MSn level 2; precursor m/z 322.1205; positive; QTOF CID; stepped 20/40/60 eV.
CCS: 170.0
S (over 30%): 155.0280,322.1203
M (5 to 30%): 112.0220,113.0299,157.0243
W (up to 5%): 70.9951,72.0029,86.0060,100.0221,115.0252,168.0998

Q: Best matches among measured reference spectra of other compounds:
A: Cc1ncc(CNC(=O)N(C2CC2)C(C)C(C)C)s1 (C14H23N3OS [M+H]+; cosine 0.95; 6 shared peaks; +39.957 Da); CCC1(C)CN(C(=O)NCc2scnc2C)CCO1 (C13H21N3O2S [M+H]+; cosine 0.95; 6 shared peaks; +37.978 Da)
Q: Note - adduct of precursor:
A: [M+H]+
Q: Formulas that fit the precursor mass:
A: C11H23F3NO2PS (-2.2 ppm), C13H18F3N3OS (+3.0 ppm), C12H20ClF4NO2 (+4.2 ppm), C15H19N3O3S (-4.6 ppm), C11H22ClF2NO5 (-7.0 ppm); 53 CHNOPSFCl formulas within 10 ppm
Q: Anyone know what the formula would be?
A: C13H18F3N3OS
Q: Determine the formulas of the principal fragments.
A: 155.0280 C6H7N2OS+, 112.0220 C5H6NS+
Q: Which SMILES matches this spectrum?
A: Cc1ncc(CNC(=O)N(CCC(F)(F)F)C2CCC2)s1
